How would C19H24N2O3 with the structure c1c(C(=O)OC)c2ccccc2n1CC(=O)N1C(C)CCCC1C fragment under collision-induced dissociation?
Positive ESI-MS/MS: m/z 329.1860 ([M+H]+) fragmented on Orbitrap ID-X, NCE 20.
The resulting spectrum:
strong (>30%): 297.1596 188.0703
medium (5-30%): 201.0655 329.1856
weak (<5%): 227.0812
